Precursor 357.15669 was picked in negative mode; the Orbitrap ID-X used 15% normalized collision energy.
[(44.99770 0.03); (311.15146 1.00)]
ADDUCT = [M+HCOO]-
FORMULA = C17H20N4O2
NEUTRAL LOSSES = CH2O2 (formic acid from the adduct) to 311.15146
SMILES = O=C(Nc1cccc(Cn2cccn2)c1)N1C2CCC1COC2
